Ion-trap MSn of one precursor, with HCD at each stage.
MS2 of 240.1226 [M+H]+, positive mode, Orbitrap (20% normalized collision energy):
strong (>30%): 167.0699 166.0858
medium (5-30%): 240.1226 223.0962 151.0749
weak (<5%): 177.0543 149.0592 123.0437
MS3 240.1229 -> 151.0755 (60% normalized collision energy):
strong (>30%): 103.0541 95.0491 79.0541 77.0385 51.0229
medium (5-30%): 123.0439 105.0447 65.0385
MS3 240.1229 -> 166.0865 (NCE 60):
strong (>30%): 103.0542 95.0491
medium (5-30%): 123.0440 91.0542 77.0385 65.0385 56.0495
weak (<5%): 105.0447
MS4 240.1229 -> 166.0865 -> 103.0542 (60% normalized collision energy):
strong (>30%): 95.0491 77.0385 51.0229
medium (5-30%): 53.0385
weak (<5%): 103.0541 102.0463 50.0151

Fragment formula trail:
C12H18NO4+ -(C3H7NO2)-> C9H11O2+
C12H18NO4+ -(C3H6O2)-> C9H12NO2+ -(CH5NO2)-> C8H7+
Neutral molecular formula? C12H17NO4. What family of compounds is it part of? Benzene and substituted derivatives / Phenethylamines. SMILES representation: CCOC(=O)C(C)(N)Cc1ccc(O)c(O)c1. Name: Methyldopate.
